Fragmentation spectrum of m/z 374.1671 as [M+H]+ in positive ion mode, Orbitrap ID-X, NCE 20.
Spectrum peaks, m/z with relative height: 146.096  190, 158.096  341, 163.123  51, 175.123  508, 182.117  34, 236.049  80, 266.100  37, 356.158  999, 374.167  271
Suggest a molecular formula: C17H22F3N3O3
Top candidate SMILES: CC(C)(NC(=O)C(F)(F)F)C(=O)N1CCC(O)(Cc2ccccn2)CC1
